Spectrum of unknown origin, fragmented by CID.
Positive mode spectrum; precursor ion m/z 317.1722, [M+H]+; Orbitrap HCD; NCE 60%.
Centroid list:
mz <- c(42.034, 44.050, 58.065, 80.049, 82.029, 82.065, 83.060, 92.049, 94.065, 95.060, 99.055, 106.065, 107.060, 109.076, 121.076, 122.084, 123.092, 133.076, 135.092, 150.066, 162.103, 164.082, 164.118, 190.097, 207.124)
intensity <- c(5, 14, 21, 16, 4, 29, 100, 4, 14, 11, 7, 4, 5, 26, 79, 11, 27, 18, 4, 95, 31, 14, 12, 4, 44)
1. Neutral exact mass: 316.1648
2. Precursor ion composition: C15H21N6O2+
3. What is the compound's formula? C15H20N6O2
4. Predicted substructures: amide, tertiary amine, pyrrolidine, imidazole
5. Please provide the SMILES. CN1CC(NC(=O)c2nc(C3CC3)no2)C(c2cncn2C)C1
